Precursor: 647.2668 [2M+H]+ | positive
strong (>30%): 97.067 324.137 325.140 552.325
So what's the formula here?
C17H22ClNO3
Which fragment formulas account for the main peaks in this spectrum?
324.137 C17H23ClNO3+
What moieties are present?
amide; benzene ring; morpholine; aryl chloride
Suggested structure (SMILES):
CC1CN(C(=O)Cc2ccccc2Cl)CC2(CCOC2C)O1
Instrument:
Bruker timsTOF Pro 2
Collision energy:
stepped 20/60 eV
CCS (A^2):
237.9
